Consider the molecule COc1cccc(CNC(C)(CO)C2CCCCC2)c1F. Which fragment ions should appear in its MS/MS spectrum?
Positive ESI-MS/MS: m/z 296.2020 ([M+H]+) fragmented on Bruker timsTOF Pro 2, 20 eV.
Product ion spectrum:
mz_array: [296.2023, 156.0825, 139.0559, 123.1171, 81.0701]
intensity_array: [23, 81, 100, 11, 7]
Collision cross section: 171.8
